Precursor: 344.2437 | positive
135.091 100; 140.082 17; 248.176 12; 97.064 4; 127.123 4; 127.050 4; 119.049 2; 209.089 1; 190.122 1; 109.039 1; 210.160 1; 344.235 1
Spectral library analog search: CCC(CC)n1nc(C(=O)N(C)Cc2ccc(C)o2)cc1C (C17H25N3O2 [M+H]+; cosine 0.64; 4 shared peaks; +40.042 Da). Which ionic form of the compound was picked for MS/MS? [M+H]+. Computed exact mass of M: 343.2372. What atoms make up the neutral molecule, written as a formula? C19H29N5O. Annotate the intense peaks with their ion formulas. 248.176 C14H22N3O+, 140.082 C6H10N3O+, 135.091 C8H11N2+, 97.064 C6H9O+. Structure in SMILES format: CCC(CC)n1nc(C)cc1C(=O)N(C)C1CCCc2c1cnn2C. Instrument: Orbitrap ID-X. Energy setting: 30% (normalized).
